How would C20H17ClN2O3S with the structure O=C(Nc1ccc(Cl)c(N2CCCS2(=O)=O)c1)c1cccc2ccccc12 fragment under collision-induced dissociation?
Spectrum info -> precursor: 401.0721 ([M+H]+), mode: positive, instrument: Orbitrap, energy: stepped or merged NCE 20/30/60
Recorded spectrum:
strong (>30%): 155.0487 401.0724
medium (5-30%): 129.0695 145.0644 155.0605 181.0162 273.0099 309.0792
